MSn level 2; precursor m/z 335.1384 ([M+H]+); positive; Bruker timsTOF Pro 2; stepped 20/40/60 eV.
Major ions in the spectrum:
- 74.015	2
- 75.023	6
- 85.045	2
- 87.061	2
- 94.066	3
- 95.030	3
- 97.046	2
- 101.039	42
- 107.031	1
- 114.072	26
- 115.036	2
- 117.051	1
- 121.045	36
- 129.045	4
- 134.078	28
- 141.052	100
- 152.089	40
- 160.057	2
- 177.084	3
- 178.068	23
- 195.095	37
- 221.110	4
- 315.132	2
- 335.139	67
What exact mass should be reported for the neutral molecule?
334.1304
Which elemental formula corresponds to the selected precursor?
C15H19F4N2O2+
How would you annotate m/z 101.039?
C8H5+
The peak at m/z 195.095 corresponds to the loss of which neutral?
C8H6F2
Which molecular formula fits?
C15H18F4N2O2
Rings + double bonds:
6
What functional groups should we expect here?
alcohol, urea, benzene ring, piperidine, aryl fluoride
Annotation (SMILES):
CC(NC(=O)N1CCC(O)(C(F)F)CC1)c1ccc(F)cc1F
